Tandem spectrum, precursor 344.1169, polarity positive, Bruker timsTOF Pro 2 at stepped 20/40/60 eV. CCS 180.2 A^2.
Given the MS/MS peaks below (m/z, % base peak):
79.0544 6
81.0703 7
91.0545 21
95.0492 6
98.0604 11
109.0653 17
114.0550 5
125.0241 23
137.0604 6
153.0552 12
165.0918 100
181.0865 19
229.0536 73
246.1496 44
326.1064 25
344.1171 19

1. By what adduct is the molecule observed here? [M+H]+
2. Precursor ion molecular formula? C15H22NO6S+
3. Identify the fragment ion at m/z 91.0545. C7H7+
4. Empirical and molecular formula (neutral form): C15H21NO6S
5. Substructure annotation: carboxylic acid, sulfonamide, benzene ring, pyrrolidine
6. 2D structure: CCOc1ccc(S(=O)(=O)N2CCC(C(=O)O)C2)cc1OCC
